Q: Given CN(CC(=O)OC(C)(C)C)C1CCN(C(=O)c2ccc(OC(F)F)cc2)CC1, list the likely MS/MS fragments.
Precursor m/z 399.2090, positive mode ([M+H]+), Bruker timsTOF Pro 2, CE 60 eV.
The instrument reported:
93.0340:2 121.0287:55 171.0257:100
